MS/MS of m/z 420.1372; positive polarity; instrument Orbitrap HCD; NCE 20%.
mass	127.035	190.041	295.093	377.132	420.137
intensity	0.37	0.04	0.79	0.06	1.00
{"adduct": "[M+H]+", "candidate_formulas": "C13H25ClF2N5O4P (-0.4 ppm), C14H23FN7O3PS (-1.3 ppm), C20H19F2N3O5 (+1.5 ppm), C13H22ClF4N7S (+4.1 ppm); 92 CHNOPSFCl formulas within 5 ppm", "formula": "C20H19F2N3O5", "fragments": "377.132 C19H19F2N2O4+, 127.035 C7H5F2+", "class": "Pyridinecarboxylic acids and derivatives", "groups": "amide; lactam; benzene ring; pyridine; aryl fluoride", "name": "Dolutegravir", "smiles": "CC1CCOC2Cn3cc(C(=O)NCc4ccc(F)cc4F)c(=O)c(O)c3C(=O)N12"}
